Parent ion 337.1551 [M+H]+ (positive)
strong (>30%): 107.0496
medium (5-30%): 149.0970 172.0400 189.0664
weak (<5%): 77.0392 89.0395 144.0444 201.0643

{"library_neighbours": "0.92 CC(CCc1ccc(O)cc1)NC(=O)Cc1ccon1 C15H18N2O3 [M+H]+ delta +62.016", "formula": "C20H20N2O3", "diagnostic_ions": "107.0496 = hydroxybenzyl, 77.0392 = phenyl", "rdbe": "12", "smiles": "CCCOc1ccc(CNC(=O)c2c[nH]c(=O)c3ccccc23)cc1", "instrument": "Bruker timsTOF Pro 2", "collision_energy": "40 eV", "ccs": "191.0"}
